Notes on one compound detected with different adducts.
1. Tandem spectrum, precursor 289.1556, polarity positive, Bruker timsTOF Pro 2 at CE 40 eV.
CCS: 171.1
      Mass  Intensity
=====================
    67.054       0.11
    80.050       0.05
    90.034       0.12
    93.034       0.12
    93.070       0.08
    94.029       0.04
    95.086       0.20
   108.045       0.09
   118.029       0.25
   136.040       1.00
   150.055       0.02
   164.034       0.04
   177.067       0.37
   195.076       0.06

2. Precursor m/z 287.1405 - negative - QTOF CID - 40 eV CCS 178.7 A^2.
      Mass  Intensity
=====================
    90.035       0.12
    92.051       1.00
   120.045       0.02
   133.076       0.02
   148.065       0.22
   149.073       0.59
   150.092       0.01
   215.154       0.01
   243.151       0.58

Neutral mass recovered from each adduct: 288.1483 from 289.1556 as [M+H]+; 288.1478 from 287.1405 as [M-H]-.
{"formula": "C16H20N2O3", "fragments": "from the [M+H]+ precursor, 177.067 C9H9N2O2+, 136.040 C7H6NO2+, 118.029 C7H4NO+, 95.086 C7H11+, 93.034 C6H5O+", "smiles": "Cc1nc(C(=O)N(C)CC2CC=CCC2)ccc1C(=O)O"}
